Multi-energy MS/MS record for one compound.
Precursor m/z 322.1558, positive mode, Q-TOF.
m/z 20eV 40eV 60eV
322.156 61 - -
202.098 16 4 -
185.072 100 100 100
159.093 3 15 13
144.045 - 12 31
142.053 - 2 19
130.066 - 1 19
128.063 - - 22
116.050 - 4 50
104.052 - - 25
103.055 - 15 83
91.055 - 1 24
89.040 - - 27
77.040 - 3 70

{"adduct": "[M+H]+", "fragments": "202.098 C11H12N3O+, 185.072 C11H9N2O+, 159.093 C10H11N2+, 144.045 C9H6NO+, 142.053 C9H6N2+, 130.066 C9H8N+, 116.050 C8H6N+, 104.052 C7H6N+", "formula": "C19H19N3O2", "name": "N-(2-hydroxy-1-phenylethyl)-3-methyl-1-phenyl-1H-pyrazole-4-carboxamide", "smiles": "Cc1nn(-c2ccccc2)cc1C(=O)NC(CO)c1ccccc1"}
